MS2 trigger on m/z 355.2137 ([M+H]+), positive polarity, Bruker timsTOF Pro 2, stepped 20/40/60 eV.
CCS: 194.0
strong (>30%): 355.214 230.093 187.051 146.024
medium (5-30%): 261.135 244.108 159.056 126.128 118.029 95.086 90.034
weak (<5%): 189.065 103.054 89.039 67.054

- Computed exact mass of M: 354.2056
- Precursor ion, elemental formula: C20H27N4O2+
- Exercise: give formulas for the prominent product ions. 230.093 C12H12N3O2+, 187.051 C10H7N2O2+, 90.034 C6H4N+
- Which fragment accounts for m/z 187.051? C10H7N2O2+
- What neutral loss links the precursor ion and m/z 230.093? C8H15N
- State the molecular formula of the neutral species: C20H26N4O2
- IHD? 10
- Which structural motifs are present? amide; tertiary amine; benzene ring; piperazine
- Structural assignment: Cc1nnc(-c2ccc(C(=O)N3CCN(C)CC34CCCCC4)cc2)o1
